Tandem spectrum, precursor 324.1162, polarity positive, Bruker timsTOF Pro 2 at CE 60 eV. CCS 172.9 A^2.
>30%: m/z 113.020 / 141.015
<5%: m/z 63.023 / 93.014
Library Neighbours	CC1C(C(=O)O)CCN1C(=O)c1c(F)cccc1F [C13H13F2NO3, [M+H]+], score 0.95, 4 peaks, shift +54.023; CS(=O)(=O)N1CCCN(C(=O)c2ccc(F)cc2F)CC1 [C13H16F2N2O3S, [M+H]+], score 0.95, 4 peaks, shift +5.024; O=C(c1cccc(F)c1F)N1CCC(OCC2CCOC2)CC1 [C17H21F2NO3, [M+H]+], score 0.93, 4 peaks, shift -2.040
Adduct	[M+H]+
Formula	C15H15F2N3O3
Fragments	141.015 C7H3F2O+; 113.020 C6H3F2+
Smiles	C1CCOCC1c1nnc(CNC(=O)c2cccc(F)c2F)o1
